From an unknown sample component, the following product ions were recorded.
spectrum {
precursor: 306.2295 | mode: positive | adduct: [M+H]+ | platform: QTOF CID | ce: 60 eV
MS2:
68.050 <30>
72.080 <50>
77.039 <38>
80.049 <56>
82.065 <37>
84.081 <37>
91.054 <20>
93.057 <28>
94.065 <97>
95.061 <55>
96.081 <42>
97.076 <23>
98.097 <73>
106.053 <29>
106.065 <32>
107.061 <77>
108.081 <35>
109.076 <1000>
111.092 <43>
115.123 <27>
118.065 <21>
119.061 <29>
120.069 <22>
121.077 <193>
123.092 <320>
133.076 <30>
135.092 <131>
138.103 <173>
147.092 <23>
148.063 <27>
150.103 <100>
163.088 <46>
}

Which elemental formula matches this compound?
C16H27N5O
Q: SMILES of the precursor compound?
Cc1c(C2CNCC2C(=O)N2CCNC(C)(C)C2)cnn1C
